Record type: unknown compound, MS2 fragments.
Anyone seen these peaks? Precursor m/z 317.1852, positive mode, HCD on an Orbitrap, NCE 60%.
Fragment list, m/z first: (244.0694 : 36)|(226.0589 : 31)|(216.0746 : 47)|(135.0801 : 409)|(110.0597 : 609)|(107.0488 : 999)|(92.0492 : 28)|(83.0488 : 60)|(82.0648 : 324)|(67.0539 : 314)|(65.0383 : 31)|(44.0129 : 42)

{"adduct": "[M+H]+", "neutral_mass": "316.1787", "precursor_ion": "C18H25N2O3+", "fragments": "135.0801 C9H11O+; 110.0597 C6H8NO+; 107.0488 C7H7O+", "diagnostic_ions": "107.0488 = hydroxybenzyl", "formula": "C18H24N2O3", "rdbe": "8", "groups": "amide; tertiary amine; benzene ring; furan", "smiles": "c1ccoc1C(CNC(=O)Cc1ccc(OCC)cc1)N(C)C"}
